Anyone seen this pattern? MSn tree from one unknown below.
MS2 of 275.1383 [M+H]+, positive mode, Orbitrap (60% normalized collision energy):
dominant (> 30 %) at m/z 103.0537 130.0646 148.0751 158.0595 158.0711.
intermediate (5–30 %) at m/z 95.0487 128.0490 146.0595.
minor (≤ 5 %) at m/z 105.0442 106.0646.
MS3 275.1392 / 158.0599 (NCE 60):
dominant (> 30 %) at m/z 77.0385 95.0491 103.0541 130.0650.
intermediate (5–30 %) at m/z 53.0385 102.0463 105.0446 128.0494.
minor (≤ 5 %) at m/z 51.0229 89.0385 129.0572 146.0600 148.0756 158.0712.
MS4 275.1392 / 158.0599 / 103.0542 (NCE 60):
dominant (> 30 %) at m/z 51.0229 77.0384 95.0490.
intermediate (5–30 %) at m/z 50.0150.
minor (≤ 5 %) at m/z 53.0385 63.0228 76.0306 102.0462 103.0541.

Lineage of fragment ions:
C15H19N2O3+, minus C5H11NO2 gives C10H8NO+, minus C2HNO gives C8H7+
- Neutral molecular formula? C15H18N2O3
- Chemical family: Carboxylic acids and derivatives
- Inferred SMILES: CC(C)C(NC(=O)c1ccc2c(ccn2C)c1)C(=O)O
